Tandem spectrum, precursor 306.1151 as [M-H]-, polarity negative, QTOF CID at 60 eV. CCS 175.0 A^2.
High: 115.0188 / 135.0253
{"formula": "C16H18FNO4", "precursor_ion": "C16H17FNO4-", "rdbe": "8", "groups": "carboxylic acid; amide; benzene ring; furan; aryl fluoride", "smiles": "CCC(CC)(CNC(=O)c1cc2cccc(F)c2o1)C(=O)O", "name": "2-ethyl-2-{[(7-fluoro-1-benzofuran-2-yl)formamido]methyl}butanoic acid"}
